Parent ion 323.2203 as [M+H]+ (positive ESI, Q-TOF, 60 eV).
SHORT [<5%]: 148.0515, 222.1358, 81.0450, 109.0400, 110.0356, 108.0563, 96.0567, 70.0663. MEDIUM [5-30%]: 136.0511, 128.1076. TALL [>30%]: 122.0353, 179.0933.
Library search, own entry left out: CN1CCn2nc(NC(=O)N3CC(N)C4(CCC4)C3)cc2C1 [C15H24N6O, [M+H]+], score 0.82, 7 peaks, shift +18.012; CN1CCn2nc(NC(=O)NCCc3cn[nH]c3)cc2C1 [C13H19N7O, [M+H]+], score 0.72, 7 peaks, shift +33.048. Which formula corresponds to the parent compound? C15H26N6O2. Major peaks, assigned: 179.0933 C8H11N4O+, 148.0515 C7H6N3O+, 136.0511 C6H6N3O+, 128.1076 C7H14NO+, 122.0353 C5H4N3O+. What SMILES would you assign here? c12cc(NC(=O)NCCN3CCOC(C)C3)nn1CCN(C)C2.
